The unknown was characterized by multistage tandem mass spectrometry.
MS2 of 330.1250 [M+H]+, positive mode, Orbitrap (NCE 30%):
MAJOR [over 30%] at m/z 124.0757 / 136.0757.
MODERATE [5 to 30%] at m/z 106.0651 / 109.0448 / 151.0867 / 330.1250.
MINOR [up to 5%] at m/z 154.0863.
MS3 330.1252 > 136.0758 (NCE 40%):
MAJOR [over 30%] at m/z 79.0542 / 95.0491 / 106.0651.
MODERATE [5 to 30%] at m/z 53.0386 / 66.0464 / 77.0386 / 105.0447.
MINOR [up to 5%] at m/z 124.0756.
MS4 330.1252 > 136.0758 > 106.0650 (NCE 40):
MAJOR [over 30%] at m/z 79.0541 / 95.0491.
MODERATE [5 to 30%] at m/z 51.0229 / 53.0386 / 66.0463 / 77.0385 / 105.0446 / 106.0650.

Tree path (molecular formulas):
C17H17FN3O3+ -(C9H7FN2O2)-> C8H10NO+ -(CH2O)-> C7H8N+
1. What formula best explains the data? C17H16FN3O3
2. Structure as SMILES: O(C)c1ccc(C)nc1Cn1c(Cc2ccc(F)cc2)noc1=O
